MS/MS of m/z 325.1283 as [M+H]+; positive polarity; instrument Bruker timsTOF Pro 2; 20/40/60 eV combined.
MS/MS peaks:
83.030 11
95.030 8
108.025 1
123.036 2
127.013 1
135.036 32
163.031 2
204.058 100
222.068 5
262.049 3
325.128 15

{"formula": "C15H15F3N4O", "groups": "amide; benzene ring; aryl fluoride", "smiles": "c1(-n2nc(C(=O)N(CC(F)F)C3CC3)nc2C)ccc(F)cc1"}
